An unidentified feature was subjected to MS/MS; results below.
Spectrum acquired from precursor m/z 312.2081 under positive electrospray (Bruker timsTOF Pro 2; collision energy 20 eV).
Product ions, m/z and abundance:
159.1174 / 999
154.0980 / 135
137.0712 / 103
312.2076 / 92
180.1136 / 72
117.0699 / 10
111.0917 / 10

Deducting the [M+H]+ adduct from the precursor gives 312.2081 - 1.0073 = 311.2008 Da.
Q: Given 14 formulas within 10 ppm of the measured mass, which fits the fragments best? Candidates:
C16H26FN3O2 -0.3 ppm, 100%
C11H27ClFN7 +2.5 ppm, 81%
C19H25N3O +3.4 ppm, 100%
C16H29N3OS -7.4 ppm, 100%
C12H22FN9 +8.4 ppm, 77%
Parsimony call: C19H25N3O (+3.4 ppm, RDBE 9) beats C16H26FN3O2, which covers the fragments equally but needs more heteroatom kinds.
Explaining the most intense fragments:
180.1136 C9H14N3O+, loss of C10H12
159.1174 C12H15+, loss of C7H11N3O
154.0980 C7H12N3O+, loss of C12H14
137.0712 C7H9N2O+, loss of C12H17N
Substructures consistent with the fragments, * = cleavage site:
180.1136 *C(C)NC(=O)N1CCC(C#N)CC1
159.1174 *C(C)c1ccc2c(c1)CCCC2
154.0980 *NC(=O)N1CCC(C#N)CC1
137.0712 *C(=O)N1CCC(C#N)CC1
The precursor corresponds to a C19H25N3O species with structure CC(NC(=O)N1CCC(C#N)CC1)c1ccc2c(c1)CCCC2.
